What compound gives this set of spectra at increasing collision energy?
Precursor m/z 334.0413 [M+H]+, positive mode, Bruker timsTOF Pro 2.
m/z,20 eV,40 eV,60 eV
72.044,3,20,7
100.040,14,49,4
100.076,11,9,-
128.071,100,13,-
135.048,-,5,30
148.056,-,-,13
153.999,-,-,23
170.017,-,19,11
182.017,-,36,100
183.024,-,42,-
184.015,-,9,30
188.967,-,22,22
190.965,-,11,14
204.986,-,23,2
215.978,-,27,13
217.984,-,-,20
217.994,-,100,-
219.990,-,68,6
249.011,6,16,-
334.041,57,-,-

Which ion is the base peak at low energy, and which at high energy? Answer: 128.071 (C6H10NO2+) and 182.017 (C9H6ClFN+), respectively.
fragments: 249.011 C13H7ClFO2+; 217.994 C9H7Cl2FN+; 215.978 C9H5Cl2FN+; 188.967 C8H4Cl2F+; 182.017 C9H6ClFN+; 170.017 C8H6ClFN+; 153.999 C8H4ClF+; 128.071 C6H10NO2+
formula: C14H14Cl2FNO3
smiles: O=C1OCCC1N1CCOC(c2cc(F)c(Cl)cc2Cl)C1
